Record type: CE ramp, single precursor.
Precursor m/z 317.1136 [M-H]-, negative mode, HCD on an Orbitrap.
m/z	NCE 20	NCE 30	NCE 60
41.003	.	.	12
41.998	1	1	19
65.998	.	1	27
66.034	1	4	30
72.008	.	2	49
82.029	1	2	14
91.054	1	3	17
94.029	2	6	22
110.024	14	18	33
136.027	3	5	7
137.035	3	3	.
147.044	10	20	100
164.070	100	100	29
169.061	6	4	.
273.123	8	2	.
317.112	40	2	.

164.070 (C9H10NO2-) is most intense at low collision energy but is overtaken by 147.044 (C9H7O2-) at high collision energy.
formula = C16H18N2O5
smiles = COc1cc(CCC(=O)NC(Cc2ccccc2)C(=O)O)on1
